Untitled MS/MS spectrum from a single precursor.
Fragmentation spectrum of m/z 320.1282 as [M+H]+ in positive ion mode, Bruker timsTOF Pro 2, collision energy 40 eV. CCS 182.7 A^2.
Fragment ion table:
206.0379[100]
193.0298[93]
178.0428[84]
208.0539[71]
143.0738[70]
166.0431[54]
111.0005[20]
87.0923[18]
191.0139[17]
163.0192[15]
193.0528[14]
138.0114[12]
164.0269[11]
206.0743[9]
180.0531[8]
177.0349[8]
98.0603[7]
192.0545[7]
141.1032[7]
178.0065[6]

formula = C15H18ClN5O
smiles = CCc1c(C(=O)N2CCNCC2)nnn1-c1cccc(Cl)c1
